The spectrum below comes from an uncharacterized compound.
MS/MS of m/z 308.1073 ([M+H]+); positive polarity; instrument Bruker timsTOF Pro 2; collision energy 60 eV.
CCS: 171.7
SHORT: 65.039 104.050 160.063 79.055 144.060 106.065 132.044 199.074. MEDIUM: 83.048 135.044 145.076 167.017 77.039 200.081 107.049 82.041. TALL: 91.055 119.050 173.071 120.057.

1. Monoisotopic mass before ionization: 307.0991
2. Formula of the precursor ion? C14H18N3O3S+
3. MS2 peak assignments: 167.017 C8H7O2S+, 119.050 C8H7O+, 107.049 C7H7O+, 91.055 C7H7+, 77.039 C6H5+
4. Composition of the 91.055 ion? C7H7+
5. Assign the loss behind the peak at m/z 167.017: C6H11N3O
6. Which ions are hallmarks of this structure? 91.055 = benzyl/tropylium, 77.039 = phenyl
7. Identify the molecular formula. C14H17N3O3S
8. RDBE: 8
9. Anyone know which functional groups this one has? sulfonamide; benzene ring; pyrazole
10. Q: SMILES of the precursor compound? CC(C)n1nccc1NS(=O)(=O)c1ccc2c(c1)CCO2
